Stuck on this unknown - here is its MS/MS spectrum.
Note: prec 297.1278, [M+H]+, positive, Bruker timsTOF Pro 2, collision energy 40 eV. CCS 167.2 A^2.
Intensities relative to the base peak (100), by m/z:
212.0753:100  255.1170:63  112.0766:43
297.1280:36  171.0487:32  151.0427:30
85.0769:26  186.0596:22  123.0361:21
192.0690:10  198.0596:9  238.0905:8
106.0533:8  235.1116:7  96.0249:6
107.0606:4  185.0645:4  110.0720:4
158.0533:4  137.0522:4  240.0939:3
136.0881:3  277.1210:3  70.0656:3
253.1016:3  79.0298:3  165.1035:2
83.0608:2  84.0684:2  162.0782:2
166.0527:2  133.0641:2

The [M+H]+ assignment implies a neutral mass of 297.1278 - 1.0073 = 296.1205 Da.
33 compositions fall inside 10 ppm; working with C12H14F2N6O (+2.7 ppm; RDBE 8).
Interpretation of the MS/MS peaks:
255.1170 C10H13F2N6+, loss of ketene (C2H2O)
212.0753 C8H8F2N5+, loss of C4H7NO
171.0487 C6H5F2N4+, loss of C6H10N2O
112.0766 C6H10NO+, loss of C6H5F2N5
85.0769 C4H9N2+, loss of C8H6F2N4O
Substructures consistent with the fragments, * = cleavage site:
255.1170 *N1CCN(c2ccc3nnc(C(F)F)n3n2)CC1
171.0487 *c1ccc2nnc(C(F)F)n2n1
112.0766 *CCN(CC*)C(C)=O
85.0769 *N1CCN(*)CC1
It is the C12H14F2N6O compound drawn as n12nc(N3CCN(C(C)=O)CC3)ccc1nnc2C(F)F.
